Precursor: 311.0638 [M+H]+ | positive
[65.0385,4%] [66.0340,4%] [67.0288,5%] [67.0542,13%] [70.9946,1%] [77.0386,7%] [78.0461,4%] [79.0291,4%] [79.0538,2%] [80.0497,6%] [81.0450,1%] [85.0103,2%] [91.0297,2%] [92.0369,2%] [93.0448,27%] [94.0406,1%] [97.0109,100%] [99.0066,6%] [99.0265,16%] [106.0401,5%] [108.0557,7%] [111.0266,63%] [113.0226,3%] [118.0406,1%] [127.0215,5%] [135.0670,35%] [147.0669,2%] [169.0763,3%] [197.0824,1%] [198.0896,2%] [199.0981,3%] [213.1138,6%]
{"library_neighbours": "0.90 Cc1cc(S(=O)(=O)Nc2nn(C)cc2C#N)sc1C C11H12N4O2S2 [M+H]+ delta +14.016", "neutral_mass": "310.0558", "formula": "C12H14N4O2S2", "fragments": "135.0670 C6H7N4+, 111.0266 C6H7S+, 108.0557 C5H6N3+, 106.0401 C5H4N3+, 99.0265 C5H7S+, 97.0109 C5H5S+, 93.0448 C5H5N2+, 80.0497 C5H6N+", "smiles": "n1(C)nc(NS(=O)(=O)c2cc(C)c(C)s2)c(C#N)c1C", "instrument": "Bruker timsTOF Pro 2", "collision_energy": "60 eV", "ccs": "173.7"}
